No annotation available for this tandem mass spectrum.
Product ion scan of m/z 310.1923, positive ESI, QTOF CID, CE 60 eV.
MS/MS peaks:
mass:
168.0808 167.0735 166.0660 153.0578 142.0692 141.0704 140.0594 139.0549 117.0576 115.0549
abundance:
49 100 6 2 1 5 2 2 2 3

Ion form [M+H]+; neutral M computed as 310.1923 - 1.0073 = 309.1850.
For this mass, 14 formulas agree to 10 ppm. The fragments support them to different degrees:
C19H23N3O +2.9 ppm, 98%
C9H24FN9S -3.0 ppm, 5%
C9H21F2N9O +4.2 ppm, 37%
C11H27N5O3S +5.1 ppm, 93%
C12H20FN9 +7.9 ppm, 65%
C19H23N3O accounts for the largest share of fragment intensity and is selected (+2.9 ppm, RDBE 10).
Explained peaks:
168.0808 C12H10N+, loss of C7H14N2O
167.0735 C12H9N+, loss of C7H15N2O
166.0660 C12H8N+, loss of C7H16N2O
141.0704 C11H9+, loss of C8H15N3O
Fragment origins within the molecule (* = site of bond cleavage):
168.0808 *Cc1cccc(-c2ccccn2)c1
167.0735 *Cc1cccc(-c2ccccn2)c1
166.0660 *Cc1cccc(-c2ccccn2)c1
These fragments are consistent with N-methyl-1-{[3-(pyridin-2-yl)phenyl]methyl}piperidine-2-carboxamide, C19H23N3O (CNC(=O)C1CCCCN1Cc1cccc(-c2ccccn2)c1).
